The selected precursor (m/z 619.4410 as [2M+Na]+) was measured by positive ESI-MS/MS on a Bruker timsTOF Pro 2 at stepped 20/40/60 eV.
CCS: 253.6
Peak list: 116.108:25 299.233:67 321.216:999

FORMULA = C16H30N2O3
FRAGMENTS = 321.216 C16H30N2NaO3+
RDBE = 3
GROUPS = methoxy; urea
SMILES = COC1CCC(NC(=O)NC2CCC(OC(C)C)CC2)C1
